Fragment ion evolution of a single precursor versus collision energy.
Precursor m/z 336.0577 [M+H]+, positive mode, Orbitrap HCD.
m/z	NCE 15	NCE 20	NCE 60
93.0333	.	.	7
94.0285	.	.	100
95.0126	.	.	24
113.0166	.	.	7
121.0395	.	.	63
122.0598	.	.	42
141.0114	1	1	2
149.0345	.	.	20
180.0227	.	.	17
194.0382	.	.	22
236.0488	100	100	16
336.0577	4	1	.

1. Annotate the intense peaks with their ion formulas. 236.0488 C10H10N3O2S+; 194.0382 C8H8N3OS+; 180.0227 C7H6N3OS+
2. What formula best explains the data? C13H13N5O2S2
3. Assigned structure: CCn1c(SCC(=O)Nc2nccs2)nnc1-c1ccco1
